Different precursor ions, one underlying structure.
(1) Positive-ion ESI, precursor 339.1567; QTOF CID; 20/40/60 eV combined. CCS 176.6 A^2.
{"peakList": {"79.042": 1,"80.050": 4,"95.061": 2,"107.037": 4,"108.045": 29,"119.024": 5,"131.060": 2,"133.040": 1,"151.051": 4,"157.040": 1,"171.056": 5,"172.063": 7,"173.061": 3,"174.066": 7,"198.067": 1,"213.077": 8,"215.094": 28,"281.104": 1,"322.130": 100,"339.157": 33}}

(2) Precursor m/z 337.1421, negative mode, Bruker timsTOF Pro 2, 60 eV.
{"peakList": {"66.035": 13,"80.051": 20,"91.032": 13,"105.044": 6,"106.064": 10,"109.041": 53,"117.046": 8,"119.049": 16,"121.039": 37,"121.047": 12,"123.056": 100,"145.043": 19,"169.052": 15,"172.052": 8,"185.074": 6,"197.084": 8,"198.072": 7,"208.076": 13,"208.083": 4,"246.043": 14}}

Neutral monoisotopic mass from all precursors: 338.1494 from 339.1567 as [M+H]+; 338.1494 from 337.1421 as [M-H]-.
Question: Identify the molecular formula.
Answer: C17H18N6O2
Question: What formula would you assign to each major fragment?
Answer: from the [M-H]- precursor, 169.052 C9H5N4-; 123.056 C6H7N2O-; 109.041 C5H5N2O-; 80.051 C5H6N-; 66.035 C4H4N-
Question: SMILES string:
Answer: Cc1cc(C)n(-c2ccc(NC(=O)c3cc(C(N)=O)cn3C)cn2)n1
